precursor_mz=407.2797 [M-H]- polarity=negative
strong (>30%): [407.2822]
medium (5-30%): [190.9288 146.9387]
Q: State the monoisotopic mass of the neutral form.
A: 408.2876
Q: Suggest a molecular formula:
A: C24H40O5
Q: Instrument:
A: Orbitrap ID-X
Q: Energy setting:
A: NCE 20%
